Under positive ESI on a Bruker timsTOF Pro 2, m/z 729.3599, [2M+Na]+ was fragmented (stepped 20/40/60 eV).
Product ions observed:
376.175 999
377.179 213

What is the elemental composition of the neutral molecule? C19H23N5O2
